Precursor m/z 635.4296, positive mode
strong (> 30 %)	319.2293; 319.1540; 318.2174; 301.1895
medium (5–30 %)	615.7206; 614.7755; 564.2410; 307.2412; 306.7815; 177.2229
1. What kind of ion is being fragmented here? [2M+H]+
2. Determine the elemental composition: C18H27N3O2
3. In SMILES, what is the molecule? Cc1c(NC(C)C(C)C)cccc1C(=O)N1CCCC1C(N)=O
4. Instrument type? Bruker timsTOF Pro 2
5. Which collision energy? 20 eV
6. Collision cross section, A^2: 254.4
